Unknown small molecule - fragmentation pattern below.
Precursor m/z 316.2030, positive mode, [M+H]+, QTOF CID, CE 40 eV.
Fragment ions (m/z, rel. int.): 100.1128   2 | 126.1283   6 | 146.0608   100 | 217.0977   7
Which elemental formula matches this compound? C18H25N3O2. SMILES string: CC1(C)CCN(CCNC(=O)CN2Cc3ccccc3C2=O)C1.
